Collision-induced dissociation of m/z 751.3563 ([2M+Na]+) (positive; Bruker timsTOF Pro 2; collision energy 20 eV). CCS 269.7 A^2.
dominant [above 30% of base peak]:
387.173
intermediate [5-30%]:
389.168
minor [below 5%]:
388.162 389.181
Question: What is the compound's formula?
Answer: C19H28N2O3S
